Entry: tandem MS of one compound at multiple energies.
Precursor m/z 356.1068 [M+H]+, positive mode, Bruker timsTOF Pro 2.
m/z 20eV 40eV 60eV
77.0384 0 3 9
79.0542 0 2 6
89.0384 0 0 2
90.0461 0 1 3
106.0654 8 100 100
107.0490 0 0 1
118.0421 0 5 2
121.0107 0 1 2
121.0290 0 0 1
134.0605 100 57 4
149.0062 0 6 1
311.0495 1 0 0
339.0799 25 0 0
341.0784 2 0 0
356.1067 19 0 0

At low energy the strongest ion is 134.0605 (C8H8NO+), but at high energy 106.0654 (C7H8N+) outgrows it.
FRAGMENTS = 339.0799 C18H15N2O3S+, 134.0605 C8H8NO+, 106.0654 C7H8N+
FORMULA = C18H17N3O3S
SMILES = CCOc1ccccc1-c1nnc(SCc2ccc(C(N)=O)cc2)o1
